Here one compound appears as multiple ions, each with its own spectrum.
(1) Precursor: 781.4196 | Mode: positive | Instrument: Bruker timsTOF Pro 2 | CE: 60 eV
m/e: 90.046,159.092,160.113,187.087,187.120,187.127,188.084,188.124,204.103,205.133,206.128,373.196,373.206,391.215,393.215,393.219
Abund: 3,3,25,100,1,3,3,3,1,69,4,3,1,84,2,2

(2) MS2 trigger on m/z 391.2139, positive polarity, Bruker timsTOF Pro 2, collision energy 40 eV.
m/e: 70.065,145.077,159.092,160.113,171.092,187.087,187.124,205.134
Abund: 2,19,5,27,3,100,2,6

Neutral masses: 390.2062 from 781.4196 as [2M+H]+; 390.2066 from 391.2139 as [M+H]+.
Formula	C23H26N4O2
Fragments	from the [2M+H]+ precursor, 391.215 C23H27N4O2+; 205.133 C12H17N2O+; 187.087 C11H11N2O+; 160.113 C11H14N+
Smiles	Cc1ccc(N2CCCC(NC(=O)CCc3nc4c(C)cccc4[nH]3)C2=O)cc1
Name	3-(4-methyl-1H-1,3-benzodiazol-2-yl)-N-[1-(4-methylphenyl)-2-oxopiperidin-3-yl]propanamide
